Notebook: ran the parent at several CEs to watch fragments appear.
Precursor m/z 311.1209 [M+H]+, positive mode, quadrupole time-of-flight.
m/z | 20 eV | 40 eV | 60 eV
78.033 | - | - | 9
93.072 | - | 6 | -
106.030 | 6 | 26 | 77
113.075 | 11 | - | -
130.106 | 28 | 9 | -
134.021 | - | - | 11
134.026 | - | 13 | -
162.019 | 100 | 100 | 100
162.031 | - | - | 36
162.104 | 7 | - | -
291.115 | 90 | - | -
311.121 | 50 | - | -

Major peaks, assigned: 291.115 C15H16FN2O3+, 162.019 C8H4NO3+, 113.075 C7H10F+
Candidate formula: C15H16F2N2O3
Can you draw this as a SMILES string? O=C(NCC1CCC(F)(F)CC1)c1cccc2oc(=O)[nH]c12
